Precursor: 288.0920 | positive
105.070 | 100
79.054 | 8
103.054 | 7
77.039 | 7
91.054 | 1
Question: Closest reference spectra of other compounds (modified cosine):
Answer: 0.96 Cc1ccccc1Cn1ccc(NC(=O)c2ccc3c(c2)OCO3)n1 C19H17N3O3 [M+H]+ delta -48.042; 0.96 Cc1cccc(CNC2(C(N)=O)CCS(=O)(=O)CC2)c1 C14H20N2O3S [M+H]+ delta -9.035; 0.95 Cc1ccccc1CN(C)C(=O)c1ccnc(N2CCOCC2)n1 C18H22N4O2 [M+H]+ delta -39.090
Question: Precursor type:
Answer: [M+H]+
Question: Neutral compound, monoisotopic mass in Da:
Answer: 287.0841
Question: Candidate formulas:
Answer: C13H13N5OS (+2.2 ppm), C10H11F6N3 (-3.5 ppm), C10H19F2NO2S2 (+7.7 ppm), C13H10FN5O2 (+10.0 ppm); 36 CHNOPSFCl formulas within 10 ppm
Question: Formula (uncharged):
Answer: C13H13N5OS
Question: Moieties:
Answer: thioether, benzene ring
Question: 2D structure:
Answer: c1ccc(CCSc2nnc(Cn3cncn3)o2)cc1
Question: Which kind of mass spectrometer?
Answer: Bruker timsTOF Pro 2
Question: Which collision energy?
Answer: 40 eV
Question: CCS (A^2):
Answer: 168.8
